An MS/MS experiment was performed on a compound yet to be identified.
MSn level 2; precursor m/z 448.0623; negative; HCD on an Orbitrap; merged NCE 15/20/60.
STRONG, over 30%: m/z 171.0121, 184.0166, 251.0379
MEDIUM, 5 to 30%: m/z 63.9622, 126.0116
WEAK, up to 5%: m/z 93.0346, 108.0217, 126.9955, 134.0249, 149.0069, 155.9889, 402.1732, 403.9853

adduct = [M-H]-
formula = C21H20ClNO6S
groups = amide, methoxy, benzene ring, furan, aryl chloride
smiles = COc1ccc(S(=O)(=O)C(CNC(=O)COc2ccc(Cl)cc2)c2ccco2)cc1
